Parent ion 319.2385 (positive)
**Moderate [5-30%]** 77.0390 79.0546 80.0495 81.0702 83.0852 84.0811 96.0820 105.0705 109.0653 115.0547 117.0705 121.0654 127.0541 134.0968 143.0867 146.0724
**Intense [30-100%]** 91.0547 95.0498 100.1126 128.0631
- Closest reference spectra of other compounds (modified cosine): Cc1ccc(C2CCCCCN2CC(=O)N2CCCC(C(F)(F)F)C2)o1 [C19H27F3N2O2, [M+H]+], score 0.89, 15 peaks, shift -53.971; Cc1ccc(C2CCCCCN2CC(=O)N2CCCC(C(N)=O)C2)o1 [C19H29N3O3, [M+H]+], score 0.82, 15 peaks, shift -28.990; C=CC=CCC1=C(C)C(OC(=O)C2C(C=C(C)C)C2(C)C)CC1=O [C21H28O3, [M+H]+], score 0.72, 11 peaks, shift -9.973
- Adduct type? [M+H]+
- What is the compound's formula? C19H30N2O2
- Top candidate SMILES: Cc1ccc(C2CCCCCN2CC(=O)N2CCCC(C)C2)o1
- Instrument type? Bruker timsTOF Pro 2
- CE: 60 eV
- CCS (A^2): 179.4
